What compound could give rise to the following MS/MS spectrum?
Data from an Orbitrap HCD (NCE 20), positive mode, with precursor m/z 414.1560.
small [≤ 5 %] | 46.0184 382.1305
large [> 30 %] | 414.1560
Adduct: [M+H]+
Formula: C23H19N5O3
Rdbe: 17
Smiles: COC(=O)Nc1ccc(NC(=O)c2cn(-c3ccccc3)nc2-c2cccnc2)cc1
